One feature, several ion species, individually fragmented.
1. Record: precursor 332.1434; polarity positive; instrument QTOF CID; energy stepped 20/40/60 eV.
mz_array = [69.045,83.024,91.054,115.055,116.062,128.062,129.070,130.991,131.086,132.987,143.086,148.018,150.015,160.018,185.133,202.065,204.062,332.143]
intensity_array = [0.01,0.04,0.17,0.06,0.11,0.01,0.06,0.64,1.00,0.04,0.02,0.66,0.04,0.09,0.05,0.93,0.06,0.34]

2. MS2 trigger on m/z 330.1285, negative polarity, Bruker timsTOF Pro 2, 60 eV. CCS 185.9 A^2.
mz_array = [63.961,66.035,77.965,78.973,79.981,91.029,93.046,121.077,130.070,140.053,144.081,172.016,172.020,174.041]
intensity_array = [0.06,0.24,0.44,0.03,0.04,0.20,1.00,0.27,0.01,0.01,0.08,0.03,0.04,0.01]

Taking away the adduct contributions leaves 331.1361 from 332.1434 as [M+H]+; 331.1358 from 330.1285 as [M-H]-.
1. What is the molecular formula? C17H21N3O2S
2. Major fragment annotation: from the [M-H]- precursor, 144.081 C10H10N-; 121.077 C7H9N2-; 93.046 C5H5N2-; 91.029 C5H3N2-; 77.965 NO2S-
3. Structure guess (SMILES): Cc1ccc2c(c1)CCC2NS(=O)(=O)c1cnn(C2CCC2)c1
